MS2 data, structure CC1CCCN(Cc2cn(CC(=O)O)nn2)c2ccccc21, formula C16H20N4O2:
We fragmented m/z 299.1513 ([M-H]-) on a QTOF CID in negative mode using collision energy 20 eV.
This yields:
MZ Relative Ion
160.1128 100 C11H14N-
255.1611 7 C15H19N4-
299.1523 14 C16H19N4O2-
